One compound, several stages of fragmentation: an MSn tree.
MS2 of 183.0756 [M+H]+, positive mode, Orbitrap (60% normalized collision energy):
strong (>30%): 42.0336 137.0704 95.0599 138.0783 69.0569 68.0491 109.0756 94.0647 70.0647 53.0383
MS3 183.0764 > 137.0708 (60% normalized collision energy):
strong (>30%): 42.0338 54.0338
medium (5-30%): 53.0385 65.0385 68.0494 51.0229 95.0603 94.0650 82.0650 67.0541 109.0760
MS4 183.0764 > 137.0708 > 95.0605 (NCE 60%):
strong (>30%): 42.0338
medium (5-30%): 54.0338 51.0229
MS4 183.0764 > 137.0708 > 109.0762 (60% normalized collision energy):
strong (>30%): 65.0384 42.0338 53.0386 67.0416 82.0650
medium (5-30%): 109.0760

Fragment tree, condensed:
C8H11N2O3+ -(CH2O2)-> C7H9N2O+ -(C2H2O)-> C5H7N2+
C8H11N2O3+ -(CH2O2)-> C7H9N2O+ -(CO)-> C6H9N2+
FORMULA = C8H10N2O3
SMILES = Cc1nc(=O)[nH]c(C)c1CC(=O)O
